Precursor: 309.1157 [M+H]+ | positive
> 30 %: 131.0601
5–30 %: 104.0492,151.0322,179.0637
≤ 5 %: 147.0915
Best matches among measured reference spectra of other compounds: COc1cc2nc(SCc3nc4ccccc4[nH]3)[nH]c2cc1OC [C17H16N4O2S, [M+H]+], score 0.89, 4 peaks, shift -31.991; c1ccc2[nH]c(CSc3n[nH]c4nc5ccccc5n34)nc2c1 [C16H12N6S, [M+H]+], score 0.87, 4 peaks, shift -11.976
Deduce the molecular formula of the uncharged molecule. C17H16N4S
Propose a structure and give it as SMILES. CCn1c(SCc2nc3ccccc3[nH]2)nc2ccccc21
Instrument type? Orbitrap ID-X
CE: NCE 60
